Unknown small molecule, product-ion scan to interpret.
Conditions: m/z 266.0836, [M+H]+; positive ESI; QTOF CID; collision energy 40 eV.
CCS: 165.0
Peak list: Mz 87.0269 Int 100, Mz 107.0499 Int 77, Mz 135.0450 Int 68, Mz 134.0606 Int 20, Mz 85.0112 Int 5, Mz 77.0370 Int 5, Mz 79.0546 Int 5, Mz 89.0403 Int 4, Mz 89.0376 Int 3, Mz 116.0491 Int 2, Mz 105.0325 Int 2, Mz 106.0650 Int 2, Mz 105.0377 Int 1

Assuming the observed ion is [M+H]+, M is 266.0836 - 1.0073 = 265.0763 Da.
With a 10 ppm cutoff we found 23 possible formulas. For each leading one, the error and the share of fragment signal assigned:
C7H16N5O2PS +0.3 ppm, 100%
C13H15NO3S -3.5 ppm, 100%
C9H11N7OS +6.6 ppm, 100%
C10H16FNO4S -7.9 ppm, 98%
Both C13H15NO3S and C9H11N7OS annotate the same product ions, yet the formula is C13H15NO3S (-3.5 ppm, RDBE 7).
Peak-by-peak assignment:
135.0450 C8H7O2+, loss of C5H9NOS
134.0606 C8H8NO+, loss of C5H8O2S
107.0499 C7H7O+, loss of C6H9NO2S
87.0269 C4H7S+, loss of C9H9NO3
85.0112 C4H5S+, loss of C9H11NO3
79.0546 C6H7+, loss of C7H9NO3S
77.0370 C6H5+, loss of C7H11NO3S; phenyl
Note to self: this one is O=C(O)c1ccc(CNC(=O)C2CCSC2)cc1, C13H15NO3S.
